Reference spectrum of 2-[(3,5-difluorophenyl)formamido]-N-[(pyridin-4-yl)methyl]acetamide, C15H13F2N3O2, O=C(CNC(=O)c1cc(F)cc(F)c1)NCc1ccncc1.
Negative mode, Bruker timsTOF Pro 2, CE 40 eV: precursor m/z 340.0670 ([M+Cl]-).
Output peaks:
tall, > 30 % | 113.0220 [C6H3F2-] 190.0609 [C9H8N3O2-] 170.0411
medium, 5–30 % | 304.0960 147.0554 [C8H7N2O-] 105.0458 [C6H5N2-] 197.0215 156.0280 [C7H4F2NO-] 73.0076 [C6H-] 117.0463 [C7H5N2-] 93.0114 93.0145 [C6H2F-] 196.0221 [C9H4F2NO2-] 162.0692
CCS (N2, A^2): 242.0
